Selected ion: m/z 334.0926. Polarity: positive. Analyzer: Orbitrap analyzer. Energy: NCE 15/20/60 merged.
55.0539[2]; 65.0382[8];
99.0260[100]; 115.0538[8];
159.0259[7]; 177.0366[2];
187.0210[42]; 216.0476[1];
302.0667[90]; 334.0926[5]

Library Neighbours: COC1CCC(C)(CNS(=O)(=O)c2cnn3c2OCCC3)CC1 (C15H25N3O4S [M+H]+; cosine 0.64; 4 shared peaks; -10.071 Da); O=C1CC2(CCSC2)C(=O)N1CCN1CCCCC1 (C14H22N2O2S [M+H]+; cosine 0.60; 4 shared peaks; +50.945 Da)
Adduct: [M+H]+
Formula: C17H19NO2S2
Neutral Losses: CH4O (methanol) to 302.0667
Groups: amide, methoxy, thioether, benzene ring, thiophene
Smiles: O=C(NCC1(OC)CCSC1)c1ccc(-c2ccsc2)cc1
